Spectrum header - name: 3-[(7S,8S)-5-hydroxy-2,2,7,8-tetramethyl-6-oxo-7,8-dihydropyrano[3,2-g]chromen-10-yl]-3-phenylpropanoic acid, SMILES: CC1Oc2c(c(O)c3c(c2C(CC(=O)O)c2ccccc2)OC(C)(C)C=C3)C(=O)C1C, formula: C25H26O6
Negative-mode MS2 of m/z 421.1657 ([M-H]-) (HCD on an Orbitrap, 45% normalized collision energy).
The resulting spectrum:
strong (>30%): 273.1118 377.1734
medium (5-30%): 277.1219 321.1108
weak (<5%): 169.0657 217.0497 253.1220 321.1494 362.1494 403.1522 421.1625
